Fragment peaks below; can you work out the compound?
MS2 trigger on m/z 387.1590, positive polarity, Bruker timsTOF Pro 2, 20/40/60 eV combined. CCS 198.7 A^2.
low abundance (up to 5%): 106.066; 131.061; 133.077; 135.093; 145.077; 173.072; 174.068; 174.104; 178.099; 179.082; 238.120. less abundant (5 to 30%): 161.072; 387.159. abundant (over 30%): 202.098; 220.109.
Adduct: [M+H]+
Formula: C20H23ClN4O2
Smiles: CC(=O)NCC1CCn2ncc(C(=O)NC3CC3c3ccc(Cl)cc3)c2C1
